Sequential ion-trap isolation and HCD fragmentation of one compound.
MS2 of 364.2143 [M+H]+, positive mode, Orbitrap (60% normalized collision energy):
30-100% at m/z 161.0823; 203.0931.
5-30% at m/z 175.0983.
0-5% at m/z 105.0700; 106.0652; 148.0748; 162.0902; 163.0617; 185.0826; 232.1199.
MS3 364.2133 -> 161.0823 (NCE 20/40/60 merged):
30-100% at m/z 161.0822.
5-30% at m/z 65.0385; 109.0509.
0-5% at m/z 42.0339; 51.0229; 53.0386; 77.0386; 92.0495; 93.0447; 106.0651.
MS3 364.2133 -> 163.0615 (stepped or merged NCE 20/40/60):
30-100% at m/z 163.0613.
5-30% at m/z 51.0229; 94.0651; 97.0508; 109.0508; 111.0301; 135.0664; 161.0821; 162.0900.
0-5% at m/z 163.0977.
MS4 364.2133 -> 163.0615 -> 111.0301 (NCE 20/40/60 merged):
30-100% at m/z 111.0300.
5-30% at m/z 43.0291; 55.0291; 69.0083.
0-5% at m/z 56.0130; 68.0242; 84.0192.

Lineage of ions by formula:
C21H26N5O+ -(C13H17NO)-> C8H9N4+
Formula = C21H25N5O
Smiles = Cc1nc2ncnn2c(C)c1CCC(=O)N1CC(C)(C)C1c1ccccc1
